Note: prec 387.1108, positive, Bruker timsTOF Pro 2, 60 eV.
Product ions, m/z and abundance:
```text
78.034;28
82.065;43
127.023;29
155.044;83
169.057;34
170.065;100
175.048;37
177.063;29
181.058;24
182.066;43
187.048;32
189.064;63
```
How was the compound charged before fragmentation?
[M+H]+
Which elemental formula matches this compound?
C16H17F3N4O2S
Key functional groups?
aniline nitrogen; sulfonamide; pyridine; trifluoromethyl
Suggested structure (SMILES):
O=S(=O)(c1cccnc1)N1CCCN(c2ccc(C(F)(F)F)cn2)CC1
